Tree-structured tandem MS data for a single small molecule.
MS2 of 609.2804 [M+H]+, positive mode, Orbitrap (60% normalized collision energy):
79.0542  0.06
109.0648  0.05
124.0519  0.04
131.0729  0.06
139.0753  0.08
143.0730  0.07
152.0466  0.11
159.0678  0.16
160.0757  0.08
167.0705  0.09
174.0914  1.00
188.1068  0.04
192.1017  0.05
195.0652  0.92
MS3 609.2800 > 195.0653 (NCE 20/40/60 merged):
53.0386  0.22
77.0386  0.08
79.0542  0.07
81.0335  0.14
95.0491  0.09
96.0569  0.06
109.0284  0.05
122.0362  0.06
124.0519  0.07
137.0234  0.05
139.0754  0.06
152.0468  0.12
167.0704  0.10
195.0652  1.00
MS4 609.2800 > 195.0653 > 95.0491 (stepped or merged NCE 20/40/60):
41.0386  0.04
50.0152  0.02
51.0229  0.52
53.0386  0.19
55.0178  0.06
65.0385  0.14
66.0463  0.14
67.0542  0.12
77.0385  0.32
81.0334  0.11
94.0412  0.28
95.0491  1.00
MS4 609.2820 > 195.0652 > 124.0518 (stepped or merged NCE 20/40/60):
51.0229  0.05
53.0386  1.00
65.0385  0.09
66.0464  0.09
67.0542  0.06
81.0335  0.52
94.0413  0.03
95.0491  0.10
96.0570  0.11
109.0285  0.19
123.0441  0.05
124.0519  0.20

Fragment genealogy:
C33H41N2O9+ -(C23H30N2O5)-> C10H11O4+ -(C4H4O3)-> C6H7O+
C33H41N2O9+ -(C23H30N2O5)-> C10H11O4+ -(C3H3O2)-> C7H8O2+
1. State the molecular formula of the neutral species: C33H40N2O9
2. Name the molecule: reserpine
3. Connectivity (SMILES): COC(=O)C1C2CC3c4[nH]c5cc(OC)ccc5c4CCN3CC2CC(OC(=O)c2cc(OC)c(OC)c(OC)c2)C1OC
4. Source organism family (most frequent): Apocynaceae
